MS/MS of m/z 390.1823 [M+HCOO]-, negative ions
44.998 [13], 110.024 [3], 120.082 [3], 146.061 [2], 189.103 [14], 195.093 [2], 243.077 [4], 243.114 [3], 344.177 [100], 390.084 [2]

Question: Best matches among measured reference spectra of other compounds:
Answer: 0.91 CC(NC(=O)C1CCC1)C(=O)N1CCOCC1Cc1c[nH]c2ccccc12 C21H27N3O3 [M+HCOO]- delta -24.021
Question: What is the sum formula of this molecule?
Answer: C22H23N3O
Question: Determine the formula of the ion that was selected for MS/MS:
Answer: C23H24N3O3-
Question: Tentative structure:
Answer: Cc1ccc(NC(=O)N2CCn3cccc3C2c2ccccc2)cc1C
Question: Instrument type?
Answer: Orbitrap ID-X
Question: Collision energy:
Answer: NCE 20%
